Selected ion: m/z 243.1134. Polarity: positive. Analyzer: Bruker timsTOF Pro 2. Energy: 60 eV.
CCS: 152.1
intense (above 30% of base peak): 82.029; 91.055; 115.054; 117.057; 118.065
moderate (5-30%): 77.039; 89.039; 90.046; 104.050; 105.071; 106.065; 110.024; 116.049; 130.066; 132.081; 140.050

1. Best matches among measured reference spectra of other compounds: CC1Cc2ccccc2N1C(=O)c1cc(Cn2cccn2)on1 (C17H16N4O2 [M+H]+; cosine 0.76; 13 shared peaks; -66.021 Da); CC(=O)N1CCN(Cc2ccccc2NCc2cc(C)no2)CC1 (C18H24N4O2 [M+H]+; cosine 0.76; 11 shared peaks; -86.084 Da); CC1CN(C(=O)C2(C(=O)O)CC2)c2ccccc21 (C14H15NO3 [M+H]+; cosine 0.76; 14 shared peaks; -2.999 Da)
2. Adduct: [M+H]+
3. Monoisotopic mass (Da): 242.1055
4. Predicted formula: C14H14N2O2
5. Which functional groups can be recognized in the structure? amide, benzene ring
6. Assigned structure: c12ccccc1CC(C)N2C(=O)c1cc(C)no1
7. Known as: 2-methyl-1-(3-methyl-1,2-oxazole-5-carbonyl)-2,3-dihydro-1H-indole
